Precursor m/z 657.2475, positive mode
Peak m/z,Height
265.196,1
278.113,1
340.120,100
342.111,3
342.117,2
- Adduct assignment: [2M+Na]+
- State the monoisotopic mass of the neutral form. 317.1297
- So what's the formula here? C14H23NO5S
- Instrument: Bruker timsTOF Pro 2
- Collision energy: 40 eV
- Collision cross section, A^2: 237.9
